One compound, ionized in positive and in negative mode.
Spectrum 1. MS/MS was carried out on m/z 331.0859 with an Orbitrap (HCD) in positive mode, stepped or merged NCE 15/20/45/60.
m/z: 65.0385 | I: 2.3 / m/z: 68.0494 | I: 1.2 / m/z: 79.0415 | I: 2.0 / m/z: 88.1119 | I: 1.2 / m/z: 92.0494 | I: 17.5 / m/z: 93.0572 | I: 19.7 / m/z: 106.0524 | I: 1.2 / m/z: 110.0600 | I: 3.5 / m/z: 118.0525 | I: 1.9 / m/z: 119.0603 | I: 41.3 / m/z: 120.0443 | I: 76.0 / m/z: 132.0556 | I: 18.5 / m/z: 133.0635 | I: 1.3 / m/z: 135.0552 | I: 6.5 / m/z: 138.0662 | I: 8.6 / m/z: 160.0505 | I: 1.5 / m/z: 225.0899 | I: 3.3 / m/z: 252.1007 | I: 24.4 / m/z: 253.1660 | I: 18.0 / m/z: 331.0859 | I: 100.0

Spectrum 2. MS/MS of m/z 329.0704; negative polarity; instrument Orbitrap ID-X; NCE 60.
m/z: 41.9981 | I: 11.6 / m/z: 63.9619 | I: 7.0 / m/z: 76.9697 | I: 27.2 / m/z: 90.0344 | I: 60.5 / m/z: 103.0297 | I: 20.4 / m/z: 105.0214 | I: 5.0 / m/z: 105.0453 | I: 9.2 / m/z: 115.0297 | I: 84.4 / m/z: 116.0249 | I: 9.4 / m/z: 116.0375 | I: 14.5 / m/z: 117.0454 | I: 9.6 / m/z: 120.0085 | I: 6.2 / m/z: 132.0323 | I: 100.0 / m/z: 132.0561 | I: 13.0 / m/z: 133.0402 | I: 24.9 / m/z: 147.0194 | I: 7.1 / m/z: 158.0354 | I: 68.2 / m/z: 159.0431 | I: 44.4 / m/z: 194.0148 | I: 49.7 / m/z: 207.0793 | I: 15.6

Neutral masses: 330.0786 from 331.0859 as [M+H]+, 330.0777 from 329.0704 as [M-H]-.
Formula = C15H14N4O3S
Fragments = from the [M+H]+ precursor, 252.1007 C14H12N4O+, 132.0556 C7H6N3+, 119.0603 C7H7N2+, 93.0572 C6H7N+, 92.0494 C6H6N+
Smiles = CS(=O)(=O)Nc1ccc(-c2nc(Cc3cccnc3)no2)cc1
